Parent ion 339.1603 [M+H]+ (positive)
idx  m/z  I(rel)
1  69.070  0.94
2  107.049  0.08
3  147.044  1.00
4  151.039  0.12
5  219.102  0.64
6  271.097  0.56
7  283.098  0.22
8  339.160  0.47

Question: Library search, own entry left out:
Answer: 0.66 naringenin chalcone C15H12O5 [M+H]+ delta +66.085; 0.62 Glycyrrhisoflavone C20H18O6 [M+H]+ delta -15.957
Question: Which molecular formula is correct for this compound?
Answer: C21H22O4
Question: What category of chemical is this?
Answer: Flavonoids / Flavans
Question: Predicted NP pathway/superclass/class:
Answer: Shikimates and Phenylpropanoids > Flavonoids > Flavanones
Question: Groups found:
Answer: ketone, phenol, methoxy, benzene ring, prenyl
Question: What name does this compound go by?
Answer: Bavachinin
Question: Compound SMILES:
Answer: COc1cc2c(cc1CC=C(C)C)C(=O)CC(c1ccc(O)cc1)O2
Question: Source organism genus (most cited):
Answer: Cullen
Question: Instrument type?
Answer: Orbitrap ID-X
Question: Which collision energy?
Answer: 30% (normalized)
